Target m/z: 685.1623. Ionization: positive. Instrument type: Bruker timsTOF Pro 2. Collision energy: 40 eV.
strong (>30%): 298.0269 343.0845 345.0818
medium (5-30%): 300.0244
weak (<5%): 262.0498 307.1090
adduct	[2M+H]+
formula	C18H15ClN2O3
groups	amide, benzene ring, furan, aryl chloride
smiles	CN(C)C(=O)c1ccc(Cl)c(NC(=O)c2cc3ccccc3o2)c1
